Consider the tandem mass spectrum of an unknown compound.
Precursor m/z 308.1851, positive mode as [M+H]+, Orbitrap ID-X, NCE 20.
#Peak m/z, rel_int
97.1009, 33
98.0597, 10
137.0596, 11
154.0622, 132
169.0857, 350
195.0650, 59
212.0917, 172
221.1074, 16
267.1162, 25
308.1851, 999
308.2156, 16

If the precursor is [M+H]+, then M = 308.1851 - 1.0073 = 307.1778 Da.
5 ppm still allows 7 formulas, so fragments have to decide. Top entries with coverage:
C15H27F2NOS -1.0 ppm, 94%
C11H26N5O3P +1.6 ppm, 65%
C17H25NO4 -1.7 ppm, 95%
C10H22FN7O3 +3.3 ppm, 65%
Second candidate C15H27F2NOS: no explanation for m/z 137.0596. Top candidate C17H25NO4: C8H9O2+.
The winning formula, C17H25NO4, shows a -1.7 ppm deviation and RDBE 6.
My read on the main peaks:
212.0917 C10H14NO4+, loss of C7H12
195.0650 C10H11O4+, loss of C7H15N
169.0857 C9H13O3+, loss of C8H13NO
154.0622 C8H10O3+, loss of C9H16NO
97.1009 C7H13+, loss of C10H13NO4
Conclusion: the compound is COc1cc(C(=O)NC2CCC(C)CC2)cc(OC)c1OC, formula C17H25NO4.
